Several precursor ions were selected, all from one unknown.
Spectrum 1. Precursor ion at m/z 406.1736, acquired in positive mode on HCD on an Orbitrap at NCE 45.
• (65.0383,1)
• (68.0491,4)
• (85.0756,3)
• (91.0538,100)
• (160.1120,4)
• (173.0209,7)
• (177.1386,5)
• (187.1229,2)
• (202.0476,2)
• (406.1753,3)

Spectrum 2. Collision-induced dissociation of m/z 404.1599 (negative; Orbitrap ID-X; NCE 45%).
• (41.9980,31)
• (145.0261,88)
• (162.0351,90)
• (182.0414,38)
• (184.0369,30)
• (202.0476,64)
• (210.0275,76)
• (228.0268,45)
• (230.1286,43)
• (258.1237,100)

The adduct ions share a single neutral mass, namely 405.1663 from 406.1736 as [M+H]+, 405.1672 from 404.1599 as [M-H]-.
{"formula": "C21H22F3N3O2", "fragments": "from the [M+H]+ precursor, 177.1386 C11H17N2+, 173.0209 C8H4F3O+, 160.1120 C11H14N+, 91.0538 C7H7+, 68.0491 C4H6N+", "smiles": "O=C(CNC(=O)c1cccc(C(F)(F)F)c1)NC1CCN(Cc2ccccc2)C1"}
